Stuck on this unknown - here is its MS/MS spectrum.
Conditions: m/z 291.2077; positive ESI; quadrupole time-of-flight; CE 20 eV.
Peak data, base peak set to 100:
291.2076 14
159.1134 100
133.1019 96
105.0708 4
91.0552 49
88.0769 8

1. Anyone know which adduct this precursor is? [M+H]+
2. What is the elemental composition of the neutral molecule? C17H26N2O2
3. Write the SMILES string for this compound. CC(C)C(c1ccccc1)N(C)CC(=O)N1CCOCC1
